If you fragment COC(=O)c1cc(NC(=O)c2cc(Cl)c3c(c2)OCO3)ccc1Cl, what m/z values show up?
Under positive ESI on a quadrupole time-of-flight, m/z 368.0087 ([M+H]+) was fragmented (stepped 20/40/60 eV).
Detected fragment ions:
Major, 30-100%: m/z 154.990 [C7H4ClO2+] / 182.985 [C8H4ClO3+] / 335.983 [C15H8Cl2NO4+]
Moderate, 5-30%: m/z 99.000 [C5H4Cl+]
CCS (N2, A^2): 186.8
